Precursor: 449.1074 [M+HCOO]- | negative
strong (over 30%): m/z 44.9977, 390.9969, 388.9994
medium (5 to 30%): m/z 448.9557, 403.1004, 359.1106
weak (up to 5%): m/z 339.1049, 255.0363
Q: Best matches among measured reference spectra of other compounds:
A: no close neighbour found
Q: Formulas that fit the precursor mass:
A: C19H15F3N4O3 (-1.1 ppm), C12H12F4N10O2 (+2.8 ppm), C21H19ClF2N2O2 (-2.8 ppm), C19H18ClF5N2 (+3.3 ppm), C14H13FN10O4 (-3.3 ppm); 102 CHNOPSFCl formulas within 5 ppm
Q: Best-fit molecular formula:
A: C19H15F3N4O3
Q: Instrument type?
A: Orbitrap ID-X
Q: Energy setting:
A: NCE 15
